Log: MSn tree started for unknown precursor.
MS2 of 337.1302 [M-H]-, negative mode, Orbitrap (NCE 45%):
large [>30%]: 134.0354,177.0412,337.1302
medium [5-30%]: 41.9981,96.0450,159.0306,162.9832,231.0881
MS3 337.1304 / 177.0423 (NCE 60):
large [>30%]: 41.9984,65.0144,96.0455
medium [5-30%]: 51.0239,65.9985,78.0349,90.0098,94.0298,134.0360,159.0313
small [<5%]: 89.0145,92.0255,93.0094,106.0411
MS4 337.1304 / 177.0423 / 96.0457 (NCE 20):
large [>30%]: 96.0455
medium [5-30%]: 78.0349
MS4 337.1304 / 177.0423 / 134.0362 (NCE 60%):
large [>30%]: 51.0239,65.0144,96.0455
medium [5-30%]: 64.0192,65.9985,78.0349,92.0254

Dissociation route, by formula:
C18H17N4O3-, minus C11H12O gives C7H5N4O2-, minus CHNO gives C6H4N3O-
Formula	C18H18N4O3
Smiles	O=C(NCC1(C(O)c2ccccc2)CC1)c1c[nH]n2c(=O)ccnc12
